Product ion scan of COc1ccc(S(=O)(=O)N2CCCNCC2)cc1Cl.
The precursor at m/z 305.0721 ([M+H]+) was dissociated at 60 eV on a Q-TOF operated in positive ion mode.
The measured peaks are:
<productMz>68.050 70.065 75.023 77.039 99.092 111.000 125.988</productMz>
<I>156 187 96 341 1000 261 357</I>
<annotation>"C4H6N+" "C4H8N+" "C6H3+" "C6H5+" "C5H11N2+" "" ""</annotation>
